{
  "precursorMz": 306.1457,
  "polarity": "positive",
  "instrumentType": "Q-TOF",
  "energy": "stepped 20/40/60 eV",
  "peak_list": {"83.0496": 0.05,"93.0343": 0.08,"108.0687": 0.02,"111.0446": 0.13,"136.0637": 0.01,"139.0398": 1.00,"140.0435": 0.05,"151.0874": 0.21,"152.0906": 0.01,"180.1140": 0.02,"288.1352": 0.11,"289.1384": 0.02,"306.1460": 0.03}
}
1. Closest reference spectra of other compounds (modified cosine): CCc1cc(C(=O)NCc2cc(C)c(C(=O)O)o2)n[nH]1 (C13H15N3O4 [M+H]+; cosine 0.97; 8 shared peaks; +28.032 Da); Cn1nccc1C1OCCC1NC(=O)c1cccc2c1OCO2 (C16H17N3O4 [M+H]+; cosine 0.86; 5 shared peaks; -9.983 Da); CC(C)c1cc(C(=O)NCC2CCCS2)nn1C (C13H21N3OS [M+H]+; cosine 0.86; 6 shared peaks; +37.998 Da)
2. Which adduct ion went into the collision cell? [M+H]+
3. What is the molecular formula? C15H19N3O4
4. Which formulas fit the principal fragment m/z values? 288.1352 C15H18N3O3+, 151.0874 C8H11N2O+, 139.0398 C7H7O3+, 111.0446 C6H7O2+, 93.0343 C6H5O+
5. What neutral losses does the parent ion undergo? H2O (water) to 288.1352
6. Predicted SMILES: Cc1cc(CNC(=O)c2cc(C(C)(C)C)n[nH]2)oc1C(=O)O
